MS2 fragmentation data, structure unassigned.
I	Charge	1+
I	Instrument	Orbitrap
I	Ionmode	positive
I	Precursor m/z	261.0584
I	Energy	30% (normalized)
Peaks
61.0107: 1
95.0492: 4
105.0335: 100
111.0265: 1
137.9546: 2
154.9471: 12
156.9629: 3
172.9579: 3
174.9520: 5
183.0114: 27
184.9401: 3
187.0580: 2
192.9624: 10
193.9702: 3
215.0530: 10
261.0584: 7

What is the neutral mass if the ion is [M+H]+? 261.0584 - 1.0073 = 260.0511 Da.
Accurate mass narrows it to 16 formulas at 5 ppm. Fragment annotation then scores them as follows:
C12H6F2N4O +0.6 ppm, 71%
C14H12O3S +1.6 ppm, 79%
C11H13FO4S -2.8 ppm, 72%
C9H7F3N4O2 -3.8 ppm, 71%
C9H13ClN4OS +4.9 ppm, 65%
C14H12O3S accounts for the largest share of fragment intensity and is selected (+1.6 ppm, RDBE 9).
Peak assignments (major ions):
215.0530 C13H11OS+, loss of formic acid (or H2O + CO) (CH2O2)
183.0114 C8H7O3S+, loss of benzene (C6H6)
105.0335 C7H5O+, loss of C7H8O2S; benzoyl
The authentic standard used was tiaprofenic acid, C14H12O3S, SMILES CC(C(=O)O)c1ccc(C(=O)c2ccccc2)s1.
